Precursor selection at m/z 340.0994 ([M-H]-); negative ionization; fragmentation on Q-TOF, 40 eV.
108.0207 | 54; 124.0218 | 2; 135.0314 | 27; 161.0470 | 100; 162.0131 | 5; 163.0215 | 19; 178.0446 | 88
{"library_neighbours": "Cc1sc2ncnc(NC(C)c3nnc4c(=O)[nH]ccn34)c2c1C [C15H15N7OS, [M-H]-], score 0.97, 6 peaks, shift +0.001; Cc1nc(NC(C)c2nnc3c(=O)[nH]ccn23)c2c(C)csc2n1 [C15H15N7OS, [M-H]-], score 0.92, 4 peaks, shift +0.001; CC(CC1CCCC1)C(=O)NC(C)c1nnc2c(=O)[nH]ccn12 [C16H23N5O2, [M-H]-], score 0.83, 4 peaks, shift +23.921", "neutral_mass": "341.1059", "formula": "C15H15N7OS", "smiles": "CCc1cc2c(NC(C)c3nnc4c(=O)[nH]ccn34)ncnc2s1", "name": "3-[1-({6-ethylthieno[2,3-d]pyrimidin-4-yl}amino)ethyl]-7H,8H-[1,2,4]triazolo[4,3-a]pyrazin-8-one"}
